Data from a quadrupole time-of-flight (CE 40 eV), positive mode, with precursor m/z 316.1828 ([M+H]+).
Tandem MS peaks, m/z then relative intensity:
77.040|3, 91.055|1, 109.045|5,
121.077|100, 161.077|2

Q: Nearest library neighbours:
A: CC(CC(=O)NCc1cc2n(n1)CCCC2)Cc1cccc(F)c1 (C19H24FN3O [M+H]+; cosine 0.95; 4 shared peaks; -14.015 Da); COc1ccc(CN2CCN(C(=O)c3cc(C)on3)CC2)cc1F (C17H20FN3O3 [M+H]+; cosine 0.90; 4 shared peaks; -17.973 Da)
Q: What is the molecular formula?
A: C18H22FN3O
Q: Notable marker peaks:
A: 109.045 = fluorobenzyl
Q: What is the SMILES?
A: CC(CC(=O)NCc1cc2n(n1)CCC2)Cc1cccc(F)c1
